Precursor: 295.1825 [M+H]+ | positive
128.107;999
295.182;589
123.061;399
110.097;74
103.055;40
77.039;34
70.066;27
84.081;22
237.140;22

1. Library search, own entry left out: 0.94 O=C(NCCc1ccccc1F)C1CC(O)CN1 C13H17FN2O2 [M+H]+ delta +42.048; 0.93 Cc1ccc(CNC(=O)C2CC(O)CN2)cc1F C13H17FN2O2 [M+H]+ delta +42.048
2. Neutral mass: 294.1744
3. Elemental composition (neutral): C16H23FN2O2
4. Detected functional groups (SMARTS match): amide, tertiary amine, benzene ring, morpholine, aryl fluoride
5. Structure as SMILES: Cc1cc(CNC(=O)CN2CC(C)OC(C)C2)ccc1F
6. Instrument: Bruker timsTOF Pro 2
7. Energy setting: 20/40/60 eV combined
8. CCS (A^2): 177.0
